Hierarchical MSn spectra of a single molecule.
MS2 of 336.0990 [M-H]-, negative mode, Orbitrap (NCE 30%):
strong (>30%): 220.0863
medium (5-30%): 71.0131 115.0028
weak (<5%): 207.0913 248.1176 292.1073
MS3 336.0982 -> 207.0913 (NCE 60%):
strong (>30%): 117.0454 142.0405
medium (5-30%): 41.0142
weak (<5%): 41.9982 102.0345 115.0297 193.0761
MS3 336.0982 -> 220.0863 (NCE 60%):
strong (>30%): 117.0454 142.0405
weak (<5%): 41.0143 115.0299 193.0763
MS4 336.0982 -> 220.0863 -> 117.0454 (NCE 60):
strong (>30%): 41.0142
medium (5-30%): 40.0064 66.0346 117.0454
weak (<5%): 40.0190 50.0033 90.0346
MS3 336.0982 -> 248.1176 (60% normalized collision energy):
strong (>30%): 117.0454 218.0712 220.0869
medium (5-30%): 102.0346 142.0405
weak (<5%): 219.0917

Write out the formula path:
C18H14N3O4- -(C4H3NO4)-> C14H11N2-
C18H14N3O4- -(C4H4O4)-> C14H10N3-
C18H14N3O4- -(C2O4)-> C16H14N3-
Q: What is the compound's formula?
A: C18H15N3O4
Q: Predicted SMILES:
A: C(=O)(O)CC(Nc1nc(-c2ccccc2)nc2ccccc12)C(=O)O
